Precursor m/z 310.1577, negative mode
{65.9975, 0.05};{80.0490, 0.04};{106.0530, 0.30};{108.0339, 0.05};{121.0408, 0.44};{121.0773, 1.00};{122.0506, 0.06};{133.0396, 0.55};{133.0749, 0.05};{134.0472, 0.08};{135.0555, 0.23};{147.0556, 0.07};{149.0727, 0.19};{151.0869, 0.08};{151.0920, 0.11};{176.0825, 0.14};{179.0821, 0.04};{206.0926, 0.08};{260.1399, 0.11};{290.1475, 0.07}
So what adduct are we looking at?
[M-H]-
Q: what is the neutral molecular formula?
C15H22FN3O3
Parent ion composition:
C15H21FN3O3-
For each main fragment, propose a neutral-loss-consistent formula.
176.0825 C9H10N3O-, 135.0555 C7H7N2O-, 133.0396 C7H5N2O-, 121.0773 C7H9N2-, 121.0408 C6H5N2O-
Give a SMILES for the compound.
O=C(c1c[nH]nc1C1CCOCC1)N1CCCC(F)(CO)C1
Instrument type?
Bruker timsTOF Pro 2
CE:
60 eV
CCS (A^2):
173.0
